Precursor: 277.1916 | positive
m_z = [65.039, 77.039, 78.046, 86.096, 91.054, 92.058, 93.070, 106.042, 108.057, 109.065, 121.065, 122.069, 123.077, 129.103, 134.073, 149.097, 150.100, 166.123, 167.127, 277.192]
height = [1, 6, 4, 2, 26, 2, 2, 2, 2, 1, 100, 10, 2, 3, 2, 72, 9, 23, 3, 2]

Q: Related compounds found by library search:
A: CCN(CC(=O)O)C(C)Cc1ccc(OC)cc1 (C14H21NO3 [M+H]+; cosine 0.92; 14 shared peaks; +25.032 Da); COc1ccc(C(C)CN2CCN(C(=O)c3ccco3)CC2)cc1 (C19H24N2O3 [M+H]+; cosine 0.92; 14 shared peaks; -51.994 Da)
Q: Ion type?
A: [M+H]+
Q: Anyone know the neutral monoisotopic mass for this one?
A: 276.1838
Q: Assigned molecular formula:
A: C16H24N2O2
Q: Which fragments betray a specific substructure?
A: 91.054 = benzyl/tropylium; 77.039 = phenyl
Q: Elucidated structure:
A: COc1cccc(CC(C)NC(=O)NC2CC(C)C2)c1
Q: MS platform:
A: Bruker timsTOF Pro 2
Q: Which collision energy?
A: 20/40/60 eV combined
Q: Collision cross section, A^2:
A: 165.1
